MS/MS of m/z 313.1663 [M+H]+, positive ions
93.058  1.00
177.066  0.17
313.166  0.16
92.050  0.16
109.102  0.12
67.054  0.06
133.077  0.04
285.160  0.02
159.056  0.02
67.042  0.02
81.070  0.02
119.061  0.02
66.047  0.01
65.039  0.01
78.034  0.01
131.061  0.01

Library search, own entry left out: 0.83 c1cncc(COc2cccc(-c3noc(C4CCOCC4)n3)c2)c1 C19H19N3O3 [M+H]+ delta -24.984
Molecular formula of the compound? C17H20N4O2
Fragment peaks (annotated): 177.066 C9H9N2O2+; 109.102 C8H13+; 93.058 C6H7N+; 92.050 C6H6N+; 67.054 C5H7+
Name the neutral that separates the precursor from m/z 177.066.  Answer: C8H12N2
Proposed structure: O=C(OCC1CC2CCC1C2)c1cn(Cc2cccnc2)nn1
Instrument: Bruker timsTOF Pro 2
Energy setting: 20/40/60 eV combined
CCS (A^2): 195.7
